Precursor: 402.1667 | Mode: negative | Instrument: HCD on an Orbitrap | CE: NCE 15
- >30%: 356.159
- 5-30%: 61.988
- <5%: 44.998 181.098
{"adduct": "[M+HCOO]-", "formula": "C19H23N3O4", "class": "Organoheterocyclic compounds > Indoles and derivatives > Pyrroloindoles", "smiles": "CC(=O)N1c2ccccc2C2(O)CC3C(=O)NC(CC(C)C)C(=O)N3C12", "name": "Protubonine A"}
